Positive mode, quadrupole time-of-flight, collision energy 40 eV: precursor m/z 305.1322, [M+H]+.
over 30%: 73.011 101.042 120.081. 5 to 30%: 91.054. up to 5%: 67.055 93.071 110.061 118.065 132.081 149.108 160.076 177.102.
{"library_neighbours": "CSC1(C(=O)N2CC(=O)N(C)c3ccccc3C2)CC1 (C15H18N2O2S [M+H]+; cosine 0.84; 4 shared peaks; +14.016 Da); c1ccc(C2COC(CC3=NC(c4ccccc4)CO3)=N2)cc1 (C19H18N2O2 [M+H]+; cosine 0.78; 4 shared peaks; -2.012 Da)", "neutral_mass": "304.1245", "formula": "C16H20N2O2S", "smiles": "CSC1(C(=O)N2CC(=O)N(C)c3ccccc3C2)CCC1", "name": "1-methyl-4-[1-(methylsulfanyl)cyclobutanecarbonyl]-2,3,4,5-tetrahydro-1H-1,4-benzodiazepin-2-one"}
